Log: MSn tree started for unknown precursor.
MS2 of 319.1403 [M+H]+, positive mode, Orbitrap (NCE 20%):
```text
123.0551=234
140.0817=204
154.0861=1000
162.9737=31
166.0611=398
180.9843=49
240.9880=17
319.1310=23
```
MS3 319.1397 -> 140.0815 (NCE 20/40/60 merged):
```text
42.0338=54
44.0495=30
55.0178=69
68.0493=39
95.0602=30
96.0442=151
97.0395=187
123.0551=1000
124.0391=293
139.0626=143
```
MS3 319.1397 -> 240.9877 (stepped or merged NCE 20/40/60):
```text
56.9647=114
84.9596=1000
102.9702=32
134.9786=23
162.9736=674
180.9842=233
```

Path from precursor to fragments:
C15H19N4O4+ -(C9H9NO3)-> C6H10N3O+
1. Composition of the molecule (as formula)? C15H18N4O4
2. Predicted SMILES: C(CNC(=O)Nc1ccc(OC)cc1OC)n1ncccc1=O
